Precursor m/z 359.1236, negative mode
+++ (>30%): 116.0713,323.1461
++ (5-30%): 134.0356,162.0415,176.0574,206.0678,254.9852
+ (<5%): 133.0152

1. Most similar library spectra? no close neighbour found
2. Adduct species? [M+Cl]-
3. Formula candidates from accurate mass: C13H28N2O3S2 (+0.2 ppm), C13H20N6O4 (-1.2 ppm), C15H23F3O4 (-2.0 ppm), C14H21FN6S (+2.9 ppm); 16 CHNOPSFCl formulas within 5 ppm
4. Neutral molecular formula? C13H20N6O4
5. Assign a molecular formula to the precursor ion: C13H20ClN6O4-
6. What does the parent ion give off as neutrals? ClH (hydrogen chloride) to 323.1461
7. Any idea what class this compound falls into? Carboxylic acids and derivatives / Amino acids, peptides, and analogues
8. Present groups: ester; primary amine; imidazole; pyrimidine
9. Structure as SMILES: CC(C)C(N)C(=O)OCCOCn1cnc2c(=O)nc(N)[nH]c21
10. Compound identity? Valacyclovir
11. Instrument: Orbitrap ID-X, MSn scans merged into one pseudo-MS2
12. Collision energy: stepped or merged NCE 15/20/40/60
